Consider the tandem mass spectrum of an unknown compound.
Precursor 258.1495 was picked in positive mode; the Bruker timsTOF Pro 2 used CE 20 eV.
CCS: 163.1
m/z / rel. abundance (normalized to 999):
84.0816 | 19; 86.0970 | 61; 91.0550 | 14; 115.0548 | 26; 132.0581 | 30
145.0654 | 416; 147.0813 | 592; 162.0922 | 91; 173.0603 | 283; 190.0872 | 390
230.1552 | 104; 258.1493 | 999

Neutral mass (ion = [M+H-NH3]+): 258.1495 + 16.0193 = 274.1688 Da.
Q: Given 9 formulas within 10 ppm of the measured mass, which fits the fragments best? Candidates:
C9H22N8S -0.1 ppm, 4%
C13H23FN2O3 -1.8 ppm, 4%
C16H22N2O2 +2.4 ppm, 98%
C11H23ClN6 +5.5 ppm, 5%
C9H19FN8O +8.0 ppm, 58%
The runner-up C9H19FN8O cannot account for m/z 230.1552, which C16H22N2O2 explains as C15H20NO+.
Going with C16H22N2O2 here - most fragments fit it, +2.4 ppm off, RDBE 7.
Annotated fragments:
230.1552 C15H20NO+, loss of carbon monoxide (CO)
190.0872 C11H12NO2+, loss of C5H8
173.0603 C11H9O2+, loss of C5H11N
147.0813 C10H11O+, loss of C6H9NO
145.0654 C10H9O+, loss of C6H11NO
It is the C16H22N2O2 compound drawn as COc1cccc2c1CCC2(N)C(=O)NC1CCCC1.
